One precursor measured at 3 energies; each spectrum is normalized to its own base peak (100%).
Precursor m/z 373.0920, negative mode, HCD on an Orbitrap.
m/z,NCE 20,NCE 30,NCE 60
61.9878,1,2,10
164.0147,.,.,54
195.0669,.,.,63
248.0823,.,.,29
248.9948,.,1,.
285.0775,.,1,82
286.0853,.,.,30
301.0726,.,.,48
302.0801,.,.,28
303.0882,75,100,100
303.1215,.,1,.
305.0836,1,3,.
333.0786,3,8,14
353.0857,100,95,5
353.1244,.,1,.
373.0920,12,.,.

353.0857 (C18H11F2N4O2-) rules the low-energy spectrum, and 303.0882 (C17H11N4O2-) rules the high-energy one.
adduct: [M-H]-
fragments: 353.0857 C18H11F2N4O2-; 333.0786 C18H10FN4O2-; 303.0882 C17H11N4O2-; 301.0726 C17H9N4O2-; 285.0775 C17H9N4O-; 195.0669 C11H7N4-
formula: C18H13F3N4O2
smiles: O=C(Nc1ccc(OC(F)F)cc1F)c1cccc(Nc2ncccn2)c1
